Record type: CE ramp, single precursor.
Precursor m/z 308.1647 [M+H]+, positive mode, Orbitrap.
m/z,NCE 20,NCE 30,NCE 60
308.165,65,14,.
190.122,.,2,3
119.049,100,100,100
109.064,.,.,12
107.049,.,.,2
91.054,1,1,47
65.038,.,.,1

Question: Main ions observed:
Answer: 119.049 C8H7O+, 109.064 C7H9O+, 91.054 C7H7+
Question: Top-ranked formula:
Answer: C20H21NO2
Question: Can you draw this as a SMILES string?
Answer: CC1=CC(C)(C)Nc2ccc(OC(=O)c3cccc(C)c3)cc21
